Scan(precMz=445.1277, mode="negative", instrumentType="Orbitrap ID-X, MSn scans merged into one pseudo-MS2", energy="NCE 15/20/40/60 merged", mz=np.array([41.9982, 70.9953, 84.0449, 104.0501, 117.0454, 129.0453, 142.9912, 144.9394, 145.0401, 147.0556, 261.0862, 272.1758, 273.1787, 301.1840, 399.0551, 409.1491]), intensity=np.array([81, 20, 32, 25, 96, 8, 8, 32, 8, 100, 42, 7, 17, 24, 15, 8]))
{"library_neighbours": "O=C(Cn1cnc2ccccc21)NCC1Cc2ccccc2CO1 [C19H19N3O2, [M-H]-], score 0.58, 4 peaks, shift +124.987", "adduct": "[M+Cl]-", "candidate_formulas": "C19H30ClF2O3P (-1.5 ppm), C21H22N4O5 (-1.8 ppm), C15H31N4O3PS2 (+1.9 ppm), C14H24F6N4OS (+1.9 ppm), C22H26N4S2 (-3.9 ppm); 77 CHNOPSFCl formulas within 5 ppm", "formula": "C21H22N4O5", "rdbe": "13", "name": "N-{4-[(1,3-benzodioxol-5-ylmethyl)amino]-4-oxobutyl}-3-hydroxyquinoxaline-1(2H)-carboxamide", "smiles": "O=C(CCCNC(=O)N1CC(=O)Nc2ccccc21)NCc1ccc2c(c1)OCO2"}
